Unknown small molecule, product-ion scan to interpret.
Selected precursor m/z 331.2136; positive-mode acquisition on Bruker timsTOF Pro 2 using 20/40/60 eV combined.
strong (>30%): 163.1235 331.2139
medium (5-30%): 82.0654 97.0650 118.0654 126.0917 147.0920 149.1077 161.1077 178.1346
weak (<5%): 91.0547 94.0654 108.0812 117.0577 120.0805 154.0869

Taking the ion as [M+H]+, the neutral mass is 331.2136 - 1.0073 = 330.2063 Da.
Mass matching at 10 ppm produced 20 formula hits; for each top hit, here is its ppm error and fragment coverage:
C11H26N10S +0.2 ppm, 84%
C18H26N4O2 +2.3 ppm, 98%
C11H23FN10O +6.9 ppm, 95%
C13H24F2N8 -8.7 ppm, 84%
Best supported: C18H26N4O2, mass error +2.3 ppm, RDBE 8.
Product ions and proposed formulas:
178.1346 C10H16N3+, loss of C8H11NO2
163.1235 C10H15N2+, loss of C8H12N2O2
161.1077 C10H13N2+, loss of C8H14N2O2
149.1077 C9H13N2+, loss of C9H14N2O2
126.0917 C7H12NO+, loss of C11H15N3O
These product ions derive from CN(C)c1nccc2c1CN(C(=O)C13CNCC1CCOC3)CC2, molecular formula C18H26N4O2.
Be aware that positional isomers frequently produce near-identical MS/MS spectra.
